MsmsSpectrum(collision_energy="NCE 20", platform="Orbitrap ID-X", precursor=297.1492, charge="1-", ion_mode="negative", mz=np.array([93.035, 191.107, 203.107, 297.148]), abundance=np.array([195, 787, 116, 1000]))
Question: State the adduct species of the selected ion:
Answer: [M-H]-
Question: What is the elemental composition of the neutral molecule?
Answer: C19H22O3
Question: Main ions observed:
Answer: 203.107 C13H15O2-; 191.107 C12H15O2-; 93.035 C6H5O-
Question: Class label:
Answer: Linear diarylheptanoids
Question: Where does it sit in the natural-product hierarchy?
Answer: Shikimates and Phenylpropanoids > Diarylheptanoids
Question: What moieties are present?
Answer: ketone; phenol; benzene ring
Question: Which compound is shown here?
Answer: Acerogenin G
Question: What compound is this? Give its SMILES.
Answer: O=C(CCCCc1ccc(O)cc1)CCc1ccc(O)cc1
